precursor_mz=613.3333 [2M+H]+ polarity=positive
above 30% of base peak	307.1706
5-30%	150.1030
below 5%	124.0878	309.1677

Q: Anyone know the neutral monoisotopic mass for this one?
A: 306.1627
Q: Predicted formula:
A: C14H22N6S
Q: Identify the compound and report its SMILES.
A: CC(Nc1nc(C(C)(C)C)ns1)c1nnc2n1CCCC2
Q: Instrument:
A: Bruker timsTOF Pro 2
Q: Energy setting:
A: 40 eV
Q: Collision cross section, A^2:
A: 235.4
